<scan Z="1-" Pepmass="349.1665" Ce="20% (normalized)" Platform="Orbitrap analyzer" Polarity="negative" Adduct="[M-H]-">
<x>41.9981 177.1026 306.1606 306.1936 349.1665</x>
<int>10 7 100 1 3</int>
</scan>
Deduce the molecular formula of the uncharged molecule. C20H22N4O2
What's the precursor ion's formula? C20H21N4O2-
Structure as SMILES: c1(CC(NC(N)=O)C(=O)NC(C)c2ccccc2)c[nH]c2ccccc12
